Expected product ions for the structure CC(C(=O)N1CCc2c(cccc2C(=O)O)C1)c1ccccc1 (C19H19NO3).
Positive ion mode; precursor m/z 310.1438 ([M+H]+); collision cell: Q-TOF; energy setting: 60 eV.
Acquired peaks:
S, >30%: 105.0704 [C8H9+]; 115.0548 [C9H7+]; 103.0547 [C8H7+]; 91.0549 [C7H7+]; 77.0391 [C6H5+]
M, 5-30%: 117.0703 [C9H9+]; 79.0544 [C6H7+]; 130.0659 [C9H8N+]
